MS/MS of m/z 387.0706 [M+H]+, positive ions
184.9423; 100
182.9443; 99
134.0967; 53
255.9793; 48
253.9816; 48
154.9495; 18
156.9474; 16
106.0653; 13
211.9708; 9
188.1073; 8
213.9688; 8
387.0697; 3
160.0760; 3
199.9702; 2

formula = C19H19BrN2O2
name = 4-bromo-N-[3-oxo-3-(1,2,3,4-tetrahydroquinolin-1-yl)propyl]benzamide
smiles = O=C(NCCC(=O)N1CCCc2ccccc21)c1ccc(Br)cc1
instrument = Bruker timsTOF Pro 2
collision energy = 20/40/60 eV combined
ccs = 188.8
